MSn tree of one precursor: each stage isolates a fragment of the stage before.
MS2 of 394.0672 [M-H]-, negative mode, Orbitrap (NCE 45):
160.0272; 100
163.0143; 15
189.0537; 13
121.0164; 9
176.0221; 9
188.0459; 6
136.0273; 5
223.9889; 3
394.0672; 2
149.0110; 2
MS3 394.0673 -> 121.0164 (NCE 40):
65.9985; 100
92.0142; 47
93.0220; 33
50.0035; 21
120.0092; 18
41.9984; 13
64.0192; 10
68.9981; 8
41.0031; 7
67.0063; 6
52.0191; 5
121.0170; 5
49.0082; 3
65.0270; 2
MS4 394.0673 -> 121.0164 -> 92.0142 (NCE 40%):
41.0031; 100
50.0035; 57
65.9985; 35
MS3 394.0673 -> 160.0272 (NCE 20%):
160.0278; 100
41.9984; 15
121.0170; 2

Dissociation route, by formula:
C17H14F2N3O4S- -(C9H10F2NO2S)-> C8H4N2O2-
formula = C17H15F2N3O4S
smiles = CC(c1cc(F)ccc1F)N(C)S(=O)(=O)c1ccc2[nH]c(=O)[nH]c(=O)c2c1
